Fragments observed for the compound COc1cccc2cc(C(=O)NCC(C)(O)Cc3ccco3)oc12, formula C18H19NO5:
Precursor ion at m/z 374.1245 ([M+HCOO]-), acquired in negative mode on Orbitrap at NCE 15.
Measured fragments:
m/z 44.9976 = 32.0 | 246.0760 = 31.5 = C13H12NO4- | 328.1178 = 100.0 = C18H18NO5-.
